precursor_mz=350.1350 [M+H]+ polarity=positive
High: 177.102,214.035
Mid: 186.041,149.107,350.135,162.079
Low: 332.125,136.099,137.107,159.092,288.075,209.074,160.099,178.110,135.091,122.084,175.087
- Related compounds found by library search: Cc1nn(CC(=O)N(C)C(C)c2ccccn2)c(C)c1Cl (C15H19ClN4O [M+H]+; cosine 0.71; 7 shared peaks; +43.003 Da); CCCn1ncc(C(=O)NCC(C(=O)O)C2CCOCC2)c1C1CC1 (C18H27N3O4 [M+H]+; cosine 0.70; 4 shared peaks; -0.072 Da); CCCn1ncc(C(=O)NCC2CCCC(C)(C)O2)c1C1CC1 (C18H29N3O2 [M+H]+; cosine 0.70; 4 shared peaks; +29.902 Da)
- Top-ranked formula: C17H23N3OS2
- Which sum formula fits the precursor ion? C17H24N3OS2+
- Proposed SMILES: CN(C)c1ccc(NC(=O)CSc2nc(C(C)(C)C)cs2)cc1
- MS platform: Orbitrap ID-X
- Energy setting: 30% (normalized)
